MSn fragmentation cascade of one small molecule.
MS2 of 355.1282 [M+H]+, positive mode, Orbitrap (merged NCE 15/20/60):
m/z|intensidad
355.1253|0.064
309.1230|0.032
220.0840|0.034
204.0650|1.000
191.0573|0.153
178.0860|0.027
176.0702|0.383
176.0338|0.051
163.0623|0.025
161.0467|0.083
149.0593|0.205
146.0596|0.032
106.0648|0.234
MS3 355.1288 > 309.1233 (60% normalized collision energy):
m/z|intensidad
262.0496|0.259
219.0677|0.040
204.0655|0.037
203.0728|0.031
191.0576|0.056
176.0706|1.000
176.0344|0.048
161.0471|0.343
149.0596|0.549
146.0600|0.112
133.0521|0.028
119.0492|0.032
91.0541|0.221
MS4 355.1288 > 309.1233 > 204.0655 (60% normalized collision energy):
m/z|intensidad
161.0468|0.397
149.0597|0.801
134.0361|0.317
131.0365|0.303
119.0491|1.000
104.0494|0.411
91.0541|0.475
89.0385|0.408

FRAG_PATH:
C19H19N2O5+ -(CH2O2)-> C18H17N2O3+ -(C7H7N)-> C11H10NO3+
FORMULA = C19H18N2O5
SMILES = c1(OC)ccc(OC)c2[nH]c(C(=O)NC(C(=O)O)c3ccccc3)cc12
